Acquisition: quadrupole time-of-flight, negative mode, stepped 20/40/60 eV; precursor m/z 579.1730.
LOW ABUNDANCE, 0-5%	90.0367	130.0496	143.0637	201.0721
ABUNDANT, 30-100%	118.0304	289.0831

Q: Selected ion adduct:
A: [2M-H]-
Q: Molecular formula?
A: C14H14N2O5
Q: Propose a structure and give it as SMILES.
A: N#Cc1ccc(OCC(=O)N2CCOC(C(=O)O)C2)cc1
